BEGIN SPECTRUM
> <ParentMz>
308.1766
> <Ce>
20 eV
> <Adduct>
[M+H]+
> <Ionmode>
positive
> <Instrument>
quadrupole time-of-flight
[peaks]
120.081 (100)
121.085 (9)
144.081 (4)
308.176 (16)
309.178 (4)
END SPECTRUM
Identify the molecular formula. C19H21N3O
Deduced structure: CN(CC(=O)NCCc1c[nH]c2ccccc12)c1ccccc1
What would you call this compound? N-[2-(1H-indol-3-yl)ethyl]-2-[methyl(phenyl)amino]acetamide
